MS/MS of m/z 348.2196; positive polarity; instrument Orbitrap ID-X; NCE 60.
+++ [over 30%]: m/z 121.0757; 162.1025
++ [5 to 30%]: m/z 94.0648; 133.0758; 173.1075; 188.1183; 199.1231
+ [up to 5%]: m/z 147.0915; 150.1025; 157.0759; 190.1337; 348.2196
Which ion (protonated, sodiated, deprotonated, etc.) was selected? [M+H]+
Neutral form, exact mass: 347.2110
Precursor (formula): C21H26N5+
Write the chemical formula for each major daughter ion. 162.1025 C9H12N3+, 133.0758 C8H9N2+, 121.0757 C7H9N2+
Formula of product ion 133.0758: C8H9N2+
Q: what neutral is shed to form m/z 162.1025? C12H14N2
Write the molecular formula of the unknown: C21H25N5
Double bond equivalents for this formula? 12
Structural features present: benzene ring, imidazole, pyrimidine
What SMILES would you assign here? Cc1nc2c(c(N3CC(n4c(C(C)C)nc5ccccc54)C3)n1)CCC2
